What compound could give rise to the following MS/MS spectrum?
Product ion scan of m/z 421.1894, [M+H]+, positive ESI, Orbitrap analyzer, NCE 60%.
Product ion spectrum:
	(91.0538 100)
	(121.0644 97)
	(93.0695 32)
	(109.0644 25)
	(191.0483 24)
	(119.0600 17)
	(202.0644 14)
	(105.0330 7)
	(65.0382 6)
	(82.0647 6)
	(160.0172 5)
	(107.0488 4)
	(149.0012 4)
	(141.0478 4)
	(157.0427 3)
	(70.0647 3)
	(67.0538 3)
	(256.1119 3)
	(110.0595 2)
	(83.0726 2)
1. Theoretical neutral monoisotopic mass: 420.1831
2. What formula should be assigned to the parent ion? C20H29N4O4S+
3. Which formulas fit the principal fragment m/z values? 121.0644 C8H9O+; 93.0695 C7H9+; 91.0538 C7H7+
4. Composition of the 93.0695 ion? C7H9+
5. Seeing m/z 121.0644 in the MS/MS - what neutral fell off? C12H20N4O3S
6. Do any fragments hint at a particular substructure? 91.0538 = benzyl/tropylium
7. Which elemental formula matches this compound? C20H28N4O4S
8. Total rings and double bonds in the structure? 9
9. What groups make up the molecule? amide, methoxy, sulfonamide, benzene ring, piperidine, imidazole
10. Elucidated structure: COc1ccccc1CNC(=O)C1CCN(S(=O)(=O)c2cn(C(C)C)cn2)CC1
11. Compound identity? N-[(2-METHOXYPHENYL)METHYL]-1-{[1-(PROPAN-2-YL)-1H-IMIDAZOL-4-YL]SULFONYL}PIPERIDINE-4-CARBOXAMIDE
